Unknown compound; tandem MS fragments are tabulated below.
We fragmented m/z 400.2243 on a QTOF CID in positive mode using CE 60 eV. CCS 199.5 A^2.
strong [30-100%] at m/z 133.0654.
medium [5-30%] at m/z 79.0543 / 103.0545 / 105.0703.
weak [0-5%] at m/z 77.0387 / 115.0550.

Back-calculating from [M+H]+, 400.2243 - 1.0073 yields a neutral mass of 399.2170 Da.
Of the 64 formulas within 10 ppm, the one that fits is C22H29N3O4 (+3.0 ppm, RDBE 10).
How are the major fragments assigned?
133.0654 C9H9O+, loss of C13H21N3O3
105.0703 C8H9+, loss of C14H21N3O4
103.0545 C8H7+, loss of C14H23N3O4
79.0543 C6H7+, loss of C16H23N3O4
77.0387 C6H5+, loss of C16H25N3O4; phenyl
Give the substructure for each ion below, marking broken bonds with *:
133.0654 *Cc1ccc2c(c1)CCO2
In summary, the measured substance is CCOC1(c2nc(C3CCCO3)no2)CCN(Cc2ccc3c(c2)CCO3)CC1, of composition C22H29N3O4.
